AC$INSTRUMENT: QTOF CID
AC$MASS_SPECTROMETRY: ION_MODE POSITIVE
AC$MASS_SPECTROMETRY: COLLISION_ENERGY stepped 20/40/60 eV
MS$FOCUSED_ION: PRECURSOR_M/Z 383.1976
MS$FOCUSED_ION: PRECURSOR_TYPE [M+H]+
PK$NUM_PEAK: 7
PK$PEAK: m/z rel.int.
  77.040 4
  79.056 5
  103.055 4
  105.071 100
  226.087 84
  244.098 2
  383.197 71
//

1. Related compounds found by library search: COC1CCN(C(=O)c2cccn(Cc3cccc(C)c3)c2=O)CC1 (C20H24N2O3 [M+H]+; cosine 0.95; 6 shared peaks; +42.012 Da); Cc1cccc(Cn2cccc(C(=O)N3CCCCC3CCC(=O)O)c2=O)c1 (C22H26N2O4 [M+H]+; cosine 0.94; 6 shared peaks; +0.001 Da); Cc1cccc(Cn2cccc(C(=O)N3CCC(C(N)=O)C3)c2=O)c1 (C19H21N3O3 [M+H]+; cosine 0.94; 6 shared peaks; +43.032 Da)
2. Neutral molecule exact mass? 382.1893
3. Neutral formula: C22H26N2O4
4. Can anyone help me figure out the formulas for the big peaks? 226.087 C14H12NO2+; 105.071 C8H9+; 79.056 C6H7+
5. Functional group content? carboxylic acid, amide, benzene ring, pyridine, piperidine
6. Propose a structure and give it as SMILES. Cc1cccc(Cn2cccc(C(=O)N3CCCC(CCC(=O)O)C3)c2=O)c1
